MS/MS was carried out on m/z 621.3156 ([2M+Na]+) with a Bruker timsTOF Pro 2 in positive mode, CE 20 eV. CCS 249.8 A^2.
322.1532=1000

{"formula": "C17H21N3O2", "fragments": "322.1532 C17H21N3NaO2+"}
